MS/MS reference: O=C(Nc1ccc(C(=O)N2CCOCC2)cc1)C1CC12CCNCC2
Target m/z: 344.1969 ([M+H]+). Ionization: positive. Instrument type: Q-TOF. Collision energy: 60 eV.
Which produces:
strong (>30%): 120.0455
medium (5-30%): 79.0552 81.0712 92.0502 109.0649 110.0972 177.1028
weak (<5%): 77.0394
CCS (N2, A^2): 183.1
